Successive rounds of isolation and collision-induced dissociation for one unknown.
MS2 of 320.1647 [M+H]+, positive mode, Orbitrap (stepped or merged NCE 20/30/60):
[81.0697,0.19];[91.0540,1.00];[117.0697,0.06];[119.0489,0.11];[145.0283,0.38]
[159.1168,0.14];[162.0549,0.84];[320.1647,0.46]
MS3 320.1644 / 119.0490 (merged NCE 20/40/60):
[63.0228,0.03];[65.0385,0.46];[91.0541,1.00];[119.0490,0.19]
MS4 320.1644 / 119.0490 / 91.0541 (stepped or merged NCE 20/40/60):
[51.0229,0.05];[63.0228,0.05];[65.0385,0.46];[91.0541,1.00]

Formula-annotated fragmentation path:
C21H22NO2+, minus C13H15NO gives C8H7O+, minus CO gives C7H7+
Question: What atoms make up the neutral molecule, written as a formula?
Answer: C21H21NO2
Question: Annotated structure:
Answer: O=C(NCC1(c2ccccc2)CCCC1)c1cc2ccccc2o1
